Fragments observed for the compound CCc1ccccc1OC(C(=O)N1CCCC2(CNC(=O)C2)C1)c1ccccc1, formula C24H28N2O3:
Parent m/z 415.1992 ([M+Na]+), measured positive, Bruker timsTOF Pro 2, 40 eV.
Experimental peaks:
# Strong [30-100%]
293.1261 [C16H18N2NaO2+] 175.0841 [C8H12N2NaO+]
# Medium [5-30%]
251.1144 [C14H16N2NaO+] 203.0787 [C9H12N2NaO2+] 198.0910 [C13H12NO+]
# Weak [0-5%]
294.1408 177.1016 [C10H13N2O+]
